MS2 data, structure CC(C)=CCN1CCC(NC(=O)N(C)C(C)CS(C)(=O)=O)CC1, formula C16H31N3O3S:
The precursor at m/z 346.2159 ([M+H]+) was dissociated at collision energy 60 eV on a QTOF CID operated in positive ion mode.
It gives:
69.0699 7
72.0805 4
80.0496 2
82.0653 22
84.0811 100
85.0111 3
95.0166 32
99.0557 2
121.0326 12
127.0873 48
152.0741 17
CCS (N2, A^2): 180.2
